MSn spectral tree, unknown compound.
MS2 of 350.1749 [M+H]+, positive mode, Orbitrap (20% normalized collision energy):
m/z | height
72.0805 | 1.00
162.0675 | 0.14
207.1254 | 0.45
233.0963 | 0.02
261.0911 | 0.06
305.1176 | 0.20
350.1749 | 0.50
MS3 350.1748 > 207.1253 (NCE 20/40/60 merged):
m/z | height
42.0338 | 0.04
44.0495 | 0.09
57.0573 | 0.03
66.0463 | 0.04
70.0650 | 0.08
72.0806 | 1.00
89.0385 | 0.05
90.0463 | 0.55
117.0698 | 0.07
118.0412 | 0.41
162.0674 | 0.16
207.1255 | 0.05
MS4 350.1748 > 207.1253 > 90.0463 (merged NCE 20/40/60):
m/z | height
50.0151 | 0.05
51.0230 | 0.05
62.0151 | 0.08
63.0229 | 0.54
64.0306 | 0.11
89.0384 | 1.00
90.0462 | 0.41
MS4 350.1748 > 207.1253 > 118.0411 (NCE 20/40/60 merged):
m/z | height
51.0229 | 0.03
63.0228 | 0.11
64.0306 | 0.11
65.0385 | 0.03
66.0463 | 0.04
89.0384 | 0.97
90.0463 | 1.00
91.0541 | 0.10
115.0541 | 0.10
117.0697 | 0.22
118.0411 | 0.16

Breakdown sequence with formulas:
C22H24NO3+ -(C10H7O)-> C12H17NO2+ -(C5H11NO2)-> C7H6+
C22H24NO3+ -(C10H7O)-> C12H17NO2+ -(C4H11NO)-> C8H6O+
- What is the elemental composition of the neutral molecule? C22H23NO3
- Annotated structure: CN(C)CCOC(=O)c1ccc(COc2cccc3ccccc23)cc1
